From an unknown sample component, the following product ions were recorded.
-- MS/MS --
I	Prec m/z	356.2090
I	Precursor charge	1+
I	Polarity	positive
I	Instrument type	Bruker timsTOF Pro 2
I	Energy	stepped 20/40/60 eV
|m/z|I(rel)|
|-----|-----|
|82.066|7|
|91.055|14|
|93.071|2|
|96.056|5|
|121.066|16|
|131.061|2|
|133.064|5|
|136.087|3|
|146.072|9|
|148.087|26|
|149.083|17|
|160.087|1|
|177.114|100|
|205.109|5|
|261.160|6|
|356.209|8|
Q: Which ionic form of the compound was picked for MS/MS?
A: [M+H]+
Q: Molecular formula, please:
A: C19H25N5O2
Q: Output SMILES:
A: COc1ccccc1CN(C)C(=O)CN1CCCC1c1ccc(N)nn1
